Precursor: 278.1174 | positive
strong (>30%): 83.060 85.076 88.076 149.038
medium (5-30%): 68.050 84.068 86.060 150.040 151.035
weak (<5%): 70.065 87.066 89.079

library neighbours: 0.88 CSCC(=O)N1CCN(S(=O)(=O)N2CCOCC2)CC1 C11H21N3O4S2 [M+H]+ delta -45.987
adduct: [M+H]+
formula: C10H19N3O4S
rdbe: 3
smiles: C1COCCN1S(=O)(=O)N1CCN(C(C)=O)CC1
instrument: Bruker timsTOF Pro 2
collision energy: 40 eV
ccs: 159.7
